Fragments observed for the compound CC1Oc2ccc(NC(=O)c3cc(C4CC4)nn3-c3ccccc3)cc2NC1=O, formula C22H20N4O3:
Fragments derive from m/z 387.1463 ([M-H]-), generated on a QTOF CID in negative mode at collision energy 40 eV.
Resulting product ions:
• m/z 90.0354 (66)
• m/z 92.0510 (67)
• m/z 116.0507 (67)
• m/z 149.0346 (59)
• m/z 175.0518 (190)
• m/z 183.0928 (780)
• m/z 203.0455 (126)
• m/z 290.1295 (78)
• m/z 293.1040 (62)
• m/z 300.1145 (67)
• m/z 315.1365 (64)
• m/z 316.1456 (185)
• m/z 317.1165 (238)
• m/z 333.1355 (489)
• m/z 343.1209 (361)
• m/z 345.1345 (55)
• m/z 359.1149 (326)
• m/z 359.1519 (999)
• m/z 369.1346 (56)
• m/z 387.1465 (566)
Collision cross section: 200.7
